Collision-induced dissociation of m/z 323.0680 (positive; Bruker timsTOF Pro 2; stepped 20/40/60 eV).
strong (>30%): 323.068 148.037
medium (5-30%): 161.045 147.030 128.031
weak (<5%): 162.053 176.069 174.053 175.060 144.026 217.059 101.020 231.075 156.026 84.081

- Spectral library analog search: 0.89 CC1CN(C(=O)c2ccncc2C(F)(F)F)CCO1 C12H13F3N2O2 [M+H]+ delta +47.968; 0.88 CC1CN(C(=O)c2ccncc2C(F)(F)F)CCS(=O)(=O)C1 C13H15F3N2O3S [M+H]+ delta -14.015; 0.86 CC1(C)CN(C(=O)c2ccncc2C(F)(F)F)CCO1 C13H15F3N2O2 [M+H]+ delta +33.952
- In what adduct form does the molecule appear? [M+H]+
- Formula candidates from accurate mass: C12H13F3N2O3S (+2.6 ppm), C16H11N4O2P (-3.8 ppm), C13H20FO2PS2 (-5.9 ppm), C8H20Cl2N4O3S (-8.1 ppm); 93 CHNOPSFCl formulas within 10 ppm
- Molecular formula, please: C12H13F3N2O3S
- Interpreted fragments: 148.037 C6H5F3N+; 128.031 C6H4F2N+
- Structure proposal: CC1CN(C(=O)c2ccncc2C(F)(F)F)CCS1(=O)=O
